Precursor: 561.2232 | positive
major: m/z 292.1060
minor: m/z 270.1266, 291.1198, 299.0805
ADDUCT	[2M+Na]+
NEUTRAL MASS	269.1164
FORMULA	C15H15N3O2
RDBE	10
INSTRUMENT	Bruker timsTOF Pro 2
COLLISION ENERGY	20 eV
CCS	243.9
